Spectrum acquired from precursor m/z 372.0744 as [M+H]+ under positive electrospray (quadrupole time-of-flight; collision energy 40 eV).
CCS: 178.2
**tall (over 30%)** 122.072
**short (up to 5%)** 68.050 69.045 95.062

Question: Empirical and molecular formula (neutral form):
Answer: C14H12F3N5O2S
Question: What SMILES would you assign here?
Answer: C1CCn2ncnc2C1NS(=O)(=O)c1ccc(C#N)cc1C(F)(F)F
